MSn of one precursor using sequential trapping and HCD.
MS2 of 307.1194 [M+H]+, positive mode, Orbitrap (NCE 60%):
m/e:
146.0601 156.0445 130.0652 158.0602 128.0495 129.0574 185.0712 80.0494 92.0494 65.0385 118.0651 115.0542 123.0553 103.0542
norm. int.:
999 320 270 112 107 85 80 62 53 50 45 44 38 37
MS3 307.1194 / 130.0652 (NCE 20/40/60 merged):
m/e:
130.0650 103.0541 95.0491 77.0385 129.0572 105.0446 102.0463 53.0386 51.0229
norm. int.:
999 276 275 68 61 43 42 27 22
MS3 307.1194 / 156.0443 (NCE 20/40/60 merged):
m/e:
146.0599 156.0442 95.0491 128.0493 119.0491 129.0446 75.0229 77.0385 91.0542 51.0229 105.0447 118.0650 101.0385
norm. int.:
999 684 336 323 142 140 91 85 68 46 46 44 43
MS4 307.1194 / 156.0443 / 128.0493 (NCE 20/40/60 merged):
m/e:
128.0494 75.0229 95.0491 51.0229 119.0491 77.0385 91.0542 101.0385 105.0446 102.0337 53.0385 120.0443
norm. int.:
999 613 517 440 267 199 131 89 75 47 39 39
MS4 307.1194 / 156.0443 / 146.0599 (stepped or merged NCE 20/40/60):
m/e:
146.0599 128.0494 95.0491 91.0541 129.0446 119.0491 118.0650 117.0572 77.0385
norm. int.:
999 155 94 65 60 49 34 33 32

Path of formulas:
C17H15N4O2+, minus C8H7N3O2 gives C9H8N+
C17H15N4O2+, minus C7H9N3O gives C10H6NO+, minus CO gives C9H6N+
Anyone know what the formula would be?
C17H14N4O2
Structure, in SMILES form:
O=C(c1cncc2ccccc12)N1CCc2c(nc[nH]c2=O)C1
